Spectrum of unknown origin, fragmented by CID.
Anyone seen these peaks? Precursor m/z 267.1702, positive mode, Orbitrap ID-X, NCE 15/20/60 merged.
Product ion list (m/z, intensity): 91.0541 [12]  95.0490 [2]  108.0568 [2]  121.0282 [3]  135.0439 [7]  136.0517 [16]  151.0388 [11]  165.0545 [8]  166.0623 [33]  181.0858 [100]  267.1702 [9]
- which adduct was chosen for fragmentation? [M+H]+
- Identify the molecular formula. C14H22N2O3
- Groups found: methoxy, secondary amine, tertiary amine, benzene ring, piperazine
- Title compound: Trimetazidine
- Annotation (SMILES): COc1ccc(CN2CCNCC2)c(OC)c1OC
